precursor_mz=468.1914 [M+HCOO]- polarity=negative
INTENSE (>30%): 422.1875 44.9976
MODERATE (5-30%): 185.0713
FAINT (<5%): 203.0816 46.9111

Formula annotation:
C27H25N3O2
Canonical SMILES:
O=C(Cn1cnc(-c2ccccc2)cc1=O)NCCC(c1ccccc1)c1ccccc1
Which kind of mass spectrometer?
Orbitrap ID-X
Collision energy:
NCE 15%
